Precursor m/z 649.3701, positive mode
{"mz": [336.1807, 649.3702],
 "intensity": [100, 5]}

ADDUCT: [2M+Na]+
NEUTRAL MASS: 313.1903
FORMULA: C17H23N5O
INSTRUMENT: Bruker timsTOF Pro 2
COLLISION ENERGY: 20 eV
CCS: 278.6
